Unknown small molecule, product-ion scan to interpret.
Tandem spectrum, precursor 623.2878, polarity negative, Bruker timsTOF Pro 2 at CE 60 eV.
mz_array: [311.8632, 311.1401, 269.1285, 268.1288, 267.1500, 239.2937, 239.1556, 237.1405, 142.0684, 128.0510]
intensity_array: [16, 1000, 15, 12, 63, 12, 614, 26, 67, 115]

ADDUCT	[2M-H]-
FORMULA	C18H20N2O3
SMILES	O=C(O)CCC1CCCN(C(=O)c2nccc3ccccc23)C1
